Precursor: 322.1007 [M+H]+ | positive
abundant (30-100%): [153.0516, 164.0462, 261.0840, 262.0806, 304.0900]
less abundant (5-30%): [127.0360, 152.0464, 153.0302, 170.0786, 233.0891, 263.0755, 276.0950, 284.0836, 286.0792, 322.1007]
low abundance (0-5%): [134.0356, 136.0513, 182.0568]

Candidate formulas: C8H19ClF2N5O2P (+0.4 ppm), C15H13F2N3O3 (+2.9 ppm), C12H20ClN3O3S (+6.3 ppm), C8H18F3N5OS2 (+9.1 ppm); 62 CHNOPSFCl formulas within 10 ppm. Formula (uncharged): C15H13F2N3O3. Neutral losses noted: H2O (water) to 304.0900; H4O2 (two waters) to 286.0792. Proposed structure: OC(=O)c1cnn(C)c1C(=O)NC1CC1c1cccc(F)c1F. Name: rac-5-{[(1R,2S)-2-(2,3-difluorophenyl)cyclopropyl]carbamoyl}-1-methyl-1H-pyrazole-4-carboxylic acid. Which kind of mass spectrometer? Bruker timsTOF Pro 2. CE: 20 eV. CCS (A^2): 168.1.
